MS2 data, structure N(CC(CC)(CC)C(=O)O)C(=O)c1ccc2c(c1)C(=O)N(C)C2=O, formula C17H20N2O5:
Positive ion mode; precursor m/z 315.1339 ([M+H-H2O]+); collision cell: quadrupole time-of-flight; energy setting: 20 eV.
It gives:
BIG PEAKS (above 30% of base peak): m/z 287.1396 [C16H19N2O3+] 188.0352 [C10H6NO3+] 205.0622 [C10H9N2O3+]
MID-SIZE PEAKS (5-30%): m/z 83.0858 [C6H11+] 217.0615 [C11H9N2O3+]
SMALL PEAKS (below 5%): m/z 315.1337 [C17H19N2O4+]
CCS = 177.0
